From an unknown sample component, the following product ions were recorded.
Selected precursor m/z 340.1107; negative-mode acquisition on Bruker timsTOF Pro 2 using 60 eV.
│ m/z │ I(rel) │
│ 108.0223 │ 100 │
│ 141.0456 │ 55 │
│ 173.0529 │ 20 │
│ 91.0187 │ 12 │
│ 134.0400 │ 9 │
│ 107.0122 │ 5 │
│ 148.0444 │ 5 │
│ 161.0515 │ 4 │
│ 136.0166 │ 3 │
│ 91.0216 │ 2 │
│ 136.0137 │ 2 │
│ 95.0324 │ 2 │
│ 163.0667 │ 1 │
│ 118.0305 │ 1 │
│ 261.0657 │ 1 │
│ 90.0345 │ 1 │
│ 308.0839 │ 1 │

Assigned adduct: [M-H]-. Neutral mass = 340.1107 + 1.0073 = 341.1180 Da.
62 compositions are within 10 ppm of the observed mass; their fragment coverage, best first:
C11H16FN9OS -0.8 ppm, 100%
C18H16FN3O3 +1.2 ppm, 100%
C15H17F2N3O4 -2.2 ppm, 100%
C11H13F2N9O2 +5.7 ppm, 100%
C18H16FN3O3 or C15H17F2N3O4? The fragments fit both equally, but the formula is C18H16FN3O3 (+1.2 ppm, RDBE 12).
My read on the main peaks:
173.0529 C10H6FN2-, loss of C8H9NO3
161.0515 C9H6FN2-, loss of C9H9NO3
141.0456 C9H5N2-, loss of C9H10FNO3
107.0122 C6H3O2-, loss of C12H12FN3O
91.0187 C6H3O-, loss of C12H12FN3O2
Q: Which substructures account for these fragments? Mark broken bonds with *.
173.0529 *c1cnn(-c2ccccc2F)c1C
161.0515 *c1cnn(-c2ccccc2F)c1*
107.0122 *Oc1cccc(*)c1O
91.0187 *c1cccc(*)c1O
Identified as COc1cccc(C(=O)Nc2cnn(-c3ccccc3F)c2C)c1O (molecular formula C18H16FN3O3).
